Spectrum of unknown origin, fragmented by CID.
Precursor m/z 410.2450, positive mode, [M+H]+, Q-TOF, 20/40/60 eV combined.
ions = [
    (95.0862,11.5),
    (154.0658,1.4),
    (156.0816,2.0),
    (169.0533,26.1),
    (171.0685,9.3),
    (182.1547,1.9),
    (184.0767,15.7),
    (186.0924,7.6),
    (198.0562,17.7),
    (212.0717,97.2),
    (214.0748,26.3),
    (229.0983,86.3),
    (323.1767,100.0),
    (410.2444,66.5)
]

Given [M+H]+, one obtains M = 410.2450 - 1.0073 = 409.2377 Da.
Note: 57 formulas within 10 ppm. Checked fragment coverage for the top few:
C24H31N3O3 +2.9 ppm, 100%
C19H32ClN7O +5.0 ppm, 96%
C18H32N7O2P +5.4 ppm, 71%
C24H31N3O3 is favoured by the fragmentation data (+2.9 ppm; RDBE 11).
Peak-by-peak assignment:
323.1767 C20H23N2O2+, loss of morpholine (C4H9NO)
229.0983 C13H13N2O2+, loss of C11H19NO
214.0748 C12H10N2O2+, loss of C12H22NO
212.0717 C13H10NO2+, loss of C11H22N2O
198.0562 C12H8NO2+, loss of C12H24N2O
184.0767 C12H10NO+, loss of C12H22N2O2
169.0533 C11H7NO+, loss of C13H25N2O2
Parts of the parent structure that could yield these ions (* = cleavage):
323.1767 *C1(C(C)NC(=O)c2ccc(OC)c(-c3ccccn3)c2)CCCC1
229.0983 *NC(=O)c1ccc(OC)c(-c2ccccn2)c1
214.0748 *NC(=O)c1ccc(O*)c(-c2ccccn2)c1
212.0717 *C(=O)c1ccc(OC)c(-c2ccccn2)c1
Result: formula C24H31N3O3, SMILES C1CCCC1(C(C)NC(=O)c1ccc(OC)c(-c2ccccn2)c1)N1CCOCC1
